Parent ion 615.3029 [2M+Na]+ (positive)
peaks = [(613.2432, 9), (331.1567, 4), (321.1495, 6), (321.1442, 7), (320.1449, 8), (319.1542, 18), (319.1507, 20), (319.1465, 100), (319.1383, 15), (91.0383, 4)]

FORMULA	C15H24N2O2S
INSTRUMENT	Bruker timsTOF Pro 2
COLLISION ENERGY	40 eV
CCS	246.8
